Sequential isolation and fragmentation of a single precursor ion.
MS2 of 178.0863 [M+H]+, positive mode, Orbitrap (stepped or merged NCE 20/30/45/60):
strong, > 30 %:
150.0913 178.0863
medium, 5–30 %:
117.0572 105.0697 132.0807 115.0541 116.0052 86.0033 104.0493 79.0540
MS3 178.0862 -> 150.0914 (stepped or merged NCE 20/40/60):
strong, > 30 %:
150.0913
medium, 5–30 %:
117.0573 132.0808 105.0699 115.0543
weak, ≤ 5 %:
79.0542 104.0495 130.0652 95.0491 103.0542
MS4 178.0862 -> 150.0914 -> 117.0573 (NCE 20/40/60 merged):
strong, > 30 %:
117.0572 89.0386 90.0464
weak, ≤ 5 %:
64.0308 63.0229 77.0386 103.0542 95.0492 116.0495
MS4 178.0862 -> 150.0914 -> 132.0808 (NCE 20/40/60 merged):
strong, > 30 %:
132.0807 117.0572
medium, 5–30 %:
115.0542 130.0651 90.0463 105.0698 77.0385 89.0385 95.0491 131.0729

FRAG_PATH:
C10H12NO2+ -(CO)-> C9H12NO+ -(CH5O)-> C8H7N+
C10H12NO2+ -(CO)-> C9H12NO+ -(H2O)-> C9H10N+
Candidate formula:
C10H11NO2
Compound:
5,6,7,8-tetrahydroquinoline-2-carboxylic acid
Putative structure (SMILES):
O=C(O)c1ccc2c(n1)CCCC2
